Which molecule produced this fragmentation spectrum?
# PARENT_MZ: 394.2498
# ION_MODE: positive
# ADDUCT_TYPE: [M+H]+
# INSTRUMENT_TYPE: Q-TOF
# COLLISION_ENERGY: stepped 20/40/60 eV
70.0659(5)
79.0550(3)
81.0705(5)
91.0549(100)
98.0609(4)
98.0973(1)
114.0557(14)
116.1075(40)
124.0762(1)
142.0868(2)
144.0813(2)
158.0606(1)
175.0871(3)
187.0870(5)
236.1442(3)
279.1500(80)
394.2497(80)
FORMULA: C24H31N3O2
SMILES: c1ccccc1CN1CC(NC(=O)N2CCCC2CCO)C(c2ccccc2)C1
